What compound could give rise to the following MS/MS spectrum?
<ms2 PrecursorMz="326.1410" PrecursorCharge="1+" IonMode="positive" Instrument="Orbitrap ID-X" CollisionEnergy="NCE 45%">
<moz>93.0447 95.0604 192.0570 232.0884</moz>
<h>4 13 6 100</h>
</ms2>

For [M+H]+ the neutral molecule weighs 326.1410 - 1.0073 = 325.1337.
Elemental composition C17H16FN5O (-0.5 ppm, RDBE 12), picked from 19 formulas within 5 ppm.
Observed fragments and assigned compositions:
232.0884 C12H11FN3O+, loss of C5H6N2
95.0604 C5H7N2+, loss of C12H10FN3O
93.0447 C5H5N2+, loss of C12H12FN3O
These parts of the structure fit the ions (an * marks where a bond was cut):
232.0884 *C(=O)Nc1ccc(-n2nc(C)cc2C)c(F)c1
95.0604 *n1nc(C)cc1C
93.0447 *c1cc(C)ncn1
Match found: C17H16FN5O / n1c(C)cc(C)n1-c1ccc(NC(=O)c2cc(C)ncn2)cc1F
